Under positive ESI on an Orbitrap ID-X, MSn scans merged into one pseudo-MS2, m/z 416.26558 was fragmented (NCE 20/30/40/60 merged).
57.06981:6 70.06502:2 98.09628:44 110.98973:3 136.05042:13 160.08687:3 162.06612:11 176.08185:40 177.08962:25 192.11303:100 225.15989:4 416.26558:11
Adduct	[M+H]+
Candidate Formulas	C22H33N5O3 (-0.1 ppm), C14H35ClFN9O2 (-0.8 ppm), C18H37F3N3O2P (+1.8 ppm); 24 CHNOPSFCl formulas within 5 ppm
Formula	C22H33N5O3
Fragments	225.15989 C12H21N2O2+; 192.11303 C10H14N3O+; 177.08962 C9H11N3O+; 176.08185 C9H10N3O+; 162.06612 C8H8N3O+; 136.05042 C6H6N3O+; 98.09628 C6H12N+; 57.06981 C4H9+
Diagnostic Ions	57.06981 = butyl cation
Smiles	CC(C)(C)c1cn2nc(OCC3CCN(C(=O)NC4CCOCC4)CC3)ccc2n1
